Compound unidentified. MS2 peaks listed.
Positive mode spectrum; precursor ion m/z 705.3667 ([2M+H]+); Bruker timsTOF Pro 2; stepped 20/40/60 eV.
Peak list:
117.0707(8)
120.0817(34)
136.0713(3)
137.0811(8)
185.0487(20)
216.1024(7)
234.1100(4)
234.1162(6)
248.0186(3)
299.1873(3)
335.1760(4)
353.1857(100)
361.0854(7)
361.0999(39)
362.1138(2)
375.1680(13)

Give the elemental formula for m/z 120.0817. C8H10N+
Identify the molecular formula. C21H24N2O3
Substructures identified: amide, lactam, alcohol, benzene ring
SMILES: Cc1ccc(N2CC(C(=O)NCC(CO)c3ccccc3)CC2=O)cc1
Title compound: N-(3-hydroxy-2-phenylpropyl)-1-(4-methylphenyl)-5-oxopyrrolidine-3-carboxamide
